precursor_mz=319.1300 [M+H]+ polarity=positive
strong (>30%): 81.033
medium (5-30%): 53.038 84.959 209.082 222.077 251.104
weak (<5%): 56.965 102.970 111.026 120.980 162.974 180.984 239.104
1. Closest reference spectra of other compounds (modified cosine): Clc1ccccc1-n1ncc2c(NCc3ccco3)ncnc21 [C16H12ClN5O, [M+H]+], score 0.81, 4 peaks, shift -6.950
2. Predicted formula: C17H14N6O
3. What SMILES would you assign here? c1ccc(Nc2nc(NCc3ccco3)nc3nccnc23)cc1
4. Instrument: Orbitrap ID-X
5. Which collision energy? NCE 60%
